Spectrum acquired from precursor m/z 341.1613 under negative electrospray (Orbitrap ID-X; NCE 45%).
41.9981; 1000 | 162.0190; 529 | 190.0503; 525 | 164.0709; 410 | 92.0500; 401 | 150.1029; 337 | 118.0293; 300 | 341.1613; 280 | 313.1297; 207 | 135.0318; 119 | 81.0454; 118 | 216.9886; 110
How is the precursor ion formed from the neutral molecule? [M-H]-. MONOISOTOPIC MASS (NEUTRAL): 342.1692. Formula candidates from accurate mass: C18H22N4O3 (-1.8 ppm), C9H24FN8O3P (-2.1 ppm), C11H28ClN6O2P (-4.1 ppm), C13H25F3N4OS (-4.5 ppm); 25 CHNOPSFCl formulas within 5 ppm. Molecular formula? C18H22N4O3. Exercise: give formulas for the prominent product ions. 190.0503 C10H8NO3-, 164.0709 C9H10NO2-, 162.0190 C8H4NO3-, 92.0500 C6H6N-, 41.9981 CNO-. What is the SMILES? N(C(=O)N1CCC(c2cnn(C)c2)C1)c1ccc(C(=O)OCC)cc1.
